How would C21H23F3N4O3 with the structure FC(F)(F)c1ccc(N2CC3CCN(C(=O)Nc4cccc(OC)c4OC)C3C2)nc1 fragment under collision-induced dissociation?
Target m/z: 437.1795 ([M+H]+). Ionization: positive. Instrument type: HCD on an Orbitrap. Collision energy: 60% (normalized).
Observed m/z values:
> 79.054=0.163 C6H7+
> 82.065=0.330 C5H8N+
> 94.065=0.619 C6H8N+
> 96.080=0.611 C6H10N+
> 110.060=0.276 C6H8NO+
> 122.060=0.166 C7H8NO+
> 163.047=0.152 C6H6F3N2+
> 175.048=0.384 C7H6F3N2+
> 187.047=0.164 C8H6F3N2+
> 191.042=0.138
> 213.063=0.787 C10H8F3N2+
> 214.058=0.587
> 227.079=0.201 C11H10F3N2+
> 230.054=0.194
> 239.079=0.367 C12H10F3N2+
> 241.094=0.323 C12H12F3N2+
> 242.053=0.405
> 256.105=1.000 C12H13F3N3+
> 258.121=0.131 C12H15F3N3+
> 284.101=0.507 C13H13F3N3O+
